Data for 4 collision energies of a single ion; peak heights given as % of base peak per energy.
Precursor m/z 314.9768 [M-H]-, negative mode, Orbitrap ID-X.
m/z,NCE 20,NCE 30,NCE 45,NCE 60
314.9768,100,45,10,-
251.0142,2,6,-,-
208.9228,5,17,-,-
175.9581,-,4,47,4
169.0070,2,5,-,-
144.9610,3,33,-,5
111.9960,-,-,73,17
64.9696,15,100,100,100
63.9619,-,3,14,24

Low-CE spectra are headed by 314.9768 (C12H9Cl2N2O2S-); high-CE spectra are headed by 64.9696 (HO2S-).
formula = C12H10Cl2N2O2S
smiles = O=S(=O)(NCc1ccncc1)c1cc(Cl)ccc1Cl
